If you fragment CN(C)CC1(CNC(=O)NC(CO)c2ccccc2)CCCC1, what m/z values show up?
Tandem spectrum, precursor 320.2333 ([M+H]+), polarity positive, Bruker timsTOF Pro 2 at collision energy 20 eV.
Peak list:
157.171=8 [C9H21N2+] / 183.150=100 [C10H19N2O+] / 275.176=3 [C16H23N2O2+] / 320.234=60 [C18H30N3O2+]
Collision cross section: 177.4
